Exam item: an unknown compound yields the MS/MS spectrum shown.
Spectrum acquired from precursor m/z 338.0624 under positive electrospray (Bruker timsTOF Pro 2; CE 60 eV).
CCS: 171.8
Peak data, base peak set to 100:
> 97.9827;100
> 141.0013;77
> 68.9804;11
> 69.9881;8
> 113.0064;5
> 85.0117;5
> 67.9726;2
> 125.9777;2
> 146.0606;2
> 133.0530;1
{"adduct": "[M+H]+", "formula": "C16H16ClNO3S", "smiles": "COc1csc(C(=O)N2CCCc3c(Cl)ccc(OC)c32)c1"}
